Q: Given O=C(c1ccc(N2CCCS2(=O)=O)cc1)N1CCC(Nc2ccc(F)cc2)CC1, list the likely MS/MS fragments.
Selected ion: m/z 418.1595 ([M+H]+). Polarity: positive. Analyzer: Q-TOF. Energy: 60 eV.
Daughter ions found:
77.039 3 C6H5+
78.034 3 C5H4N+
104.050 13 C7H6N+
117.058 6 C8H7N+
132.045 100 C8H6NO+
158.060 2 C10H8NO+
160.076 5 C10H10NO+
176.072 2
224.039 75 C10H10NO3S+
CCS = 207.0
